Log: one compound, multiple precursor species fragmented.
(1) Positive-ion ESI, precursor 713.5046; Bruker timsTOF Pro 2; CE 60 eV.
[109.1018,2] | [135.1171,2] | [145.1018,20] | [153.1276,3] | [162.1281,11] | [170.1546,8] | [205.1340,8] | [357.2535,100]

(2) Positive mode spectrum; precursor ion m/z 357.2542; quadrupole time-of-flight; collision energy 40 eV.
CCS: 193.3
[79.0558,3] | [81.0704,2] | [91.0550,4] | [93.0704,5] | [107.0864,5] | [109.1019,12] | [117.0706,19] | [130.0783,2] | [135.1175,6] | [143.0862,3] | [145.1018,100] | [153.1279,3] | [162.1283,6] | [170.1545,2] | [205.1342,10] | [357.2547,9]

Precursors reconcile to 356.2487 from 713.5046 as [2M+H]+, 356.2469 from 357.2542 as [M+H]+.
1. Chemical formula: C22H32N2O2
2. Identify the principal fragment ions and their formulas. from the [2M+H]+ precursor, 357.2535 C22H33N2O2+, 205.1340 C12H17N2O+, 170.1546 C10H20NO+, 162.1281 C11H16N+, 145.1018 C11H13+
3. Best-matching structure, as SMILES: O=C(NCCC1Cc2ccccc2C1)NC1CCC2(CCOCC2)CC1
